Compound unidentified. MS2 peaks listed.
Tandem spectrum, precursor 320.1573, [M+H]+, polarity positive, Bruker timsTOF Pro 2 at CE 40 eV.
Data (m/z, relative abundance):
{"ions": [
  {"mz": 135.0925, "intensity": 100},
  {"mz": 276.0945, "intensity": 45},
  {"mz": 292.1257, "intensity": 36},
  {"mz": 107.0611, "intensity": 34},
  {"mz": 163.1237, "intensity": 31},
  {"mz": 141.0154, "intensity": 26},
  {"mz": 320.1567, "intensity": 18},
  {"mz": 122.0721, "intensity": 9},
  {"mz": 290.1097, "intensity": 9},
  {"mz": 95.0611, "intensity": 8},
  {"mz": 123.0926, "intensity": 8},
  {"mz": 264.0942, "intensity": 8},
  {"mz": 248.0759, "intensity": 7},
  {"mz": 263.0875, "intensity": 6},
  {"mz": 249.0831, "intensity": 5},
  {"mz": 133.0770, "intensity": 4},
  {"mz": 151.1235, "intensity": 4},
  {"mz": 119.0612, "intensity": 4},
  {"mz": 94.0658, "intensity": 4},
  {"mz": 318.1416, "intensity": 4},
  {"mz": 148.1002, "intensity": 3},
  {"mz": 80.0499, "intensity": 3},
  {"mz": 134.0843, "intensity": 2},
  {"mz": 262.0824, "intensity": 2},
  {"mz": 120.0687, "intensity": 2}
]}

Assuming [M+H]+, subtracting the adduct gives 320.1573 - 1.0073 = 319.1500 Da for the neutral.
31 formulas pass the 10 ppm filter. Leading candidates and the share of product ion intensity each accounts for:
C17H19F2N3O +1.3 ppm, 91%
C14H20F3N3O2 -2.3 ppm, 78%
C7H17F4N9O +2.5 ppm, 87%
C9H23F2N5O3S +3.3 ppm, 87%
C9H18FN9O3 -5.1 ppm, 65%
Top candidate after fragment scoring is C17H19F2N3O at +1.3 ppm with RDBE 9.
My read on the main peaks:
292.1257 C15H16F2N3O+, loss of ethylene (C2H4)
290.1097 C15H14F2N3O+, loss of C2H6
276.0945 C14H12F2N3O+, loss of C3H8
264.0942 C13H12F2N3O+, loss of C4H8
141.0154 C7H3F2O+, loss of C10H17N3
Possible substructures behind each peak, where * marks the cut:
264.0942 *N(*)c1ccc(CNC(=O)c2ccc(F)cc2F)cn1
141.0154 *C(=O)c1ccc(F)cc1F
Answer: C17H19F2N3O, c1cc(C(=O)NCc2ccc(N(CC)CC)nc2)c(F)cc1F
